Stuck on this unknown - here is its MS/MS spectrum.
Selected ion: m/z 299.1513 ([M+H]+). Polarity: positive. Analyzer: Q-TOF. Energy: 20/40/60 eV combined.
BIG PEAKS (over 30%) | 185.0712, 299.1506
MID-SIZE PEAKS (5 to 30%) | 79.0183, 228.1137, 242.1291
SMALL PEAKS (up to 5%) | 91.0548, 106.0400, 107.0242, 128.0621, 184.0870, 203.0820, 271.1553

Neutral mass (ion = [M+H]+): 299.1513 - 1.0073 = 298.1440 Da.
For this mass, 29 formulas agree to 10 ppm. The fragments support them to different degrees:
C16H18N4O2 +3.5 ppm, 100%
C11H19ClN8 +6.4 ppm, 96%
C9H15FN10O +8.7 ppm, 100%
Tied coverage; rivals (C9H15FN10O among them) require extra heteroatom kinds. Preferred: C16H18N4O2, +3.5 ppm, RDBE 10.
MS2 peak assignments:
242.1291 C14H16N3O+, loss of C2H3NO
228.1137 C13H14N3O+, loss of C3H5NO
185.0712 C11H9N2O+, loss of C5H10N2O
184.0870 C11H10N3+, loss of C5H9NO2
107.0242 C5H3N2O+, loss of C11H16N2O
79.0183 C5H3O+, loss of C11H16N4O
Bond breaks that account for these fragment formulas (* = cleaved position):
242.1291 *CCN(C*)C(=O)c1cc(Cc2ccccc2)n[nH]1
185.0712 *C(=O)c1cc(Cc2ccccc2)n[nH]1
107.0242 *Cc1cc(C(*)=O)[nH]n1
Conclusion: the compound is CN1CCN(C(=O)c2cc(Cc3ccccc3)n[nH]2)CC1=O, formula C16H18N4O2.
